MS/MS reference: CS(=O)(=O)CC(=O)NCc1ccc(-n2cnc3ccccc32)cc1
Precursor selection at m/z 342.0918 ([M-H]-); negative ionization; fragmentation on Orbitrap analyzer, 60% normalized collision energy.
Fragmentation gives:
63.9620:101 77.9777:162 78.9855:36 79.9569:130 93.0011:999
